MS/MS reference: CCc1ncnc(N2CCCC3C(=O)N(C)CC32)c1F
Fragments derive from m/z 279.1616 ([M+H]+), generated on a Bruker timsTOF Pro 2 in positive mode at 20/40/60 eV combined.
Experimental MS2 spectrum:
MZ,INTENSITY
79.054,3
81.070,3
96.045,9
97.053,6
110.061,10
110.097,2
112.044,4
125.052,4
126.060,8
127.055,6
127.068,9
138.092,11
142.078,11
154.078,7
155.085,4
279.162,100
